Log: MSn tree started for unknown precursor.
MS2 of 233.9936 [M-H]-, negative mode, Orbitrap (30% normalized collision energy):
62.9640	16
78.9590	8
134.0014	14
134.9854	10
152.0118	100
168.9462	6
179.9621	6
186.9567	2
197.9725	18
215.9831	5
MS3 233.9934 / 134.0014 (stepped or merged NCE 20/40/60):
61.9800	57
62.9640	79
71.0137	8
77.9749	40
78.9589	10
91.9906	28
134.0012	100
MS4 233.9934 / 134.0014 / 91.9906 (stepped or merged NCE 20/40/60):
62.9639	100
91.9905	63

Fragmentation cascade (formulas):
C3H10NO7P2-, minus H5O4P gives C3H5NO3P-, minus C2H2O gives CH3NO2P-
{"formula": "C3H11NO7P2", "name": "Pamidronic acid", "smiles": "OC(CCN)(P(=O)(O)O)P(=O)(O)O"}
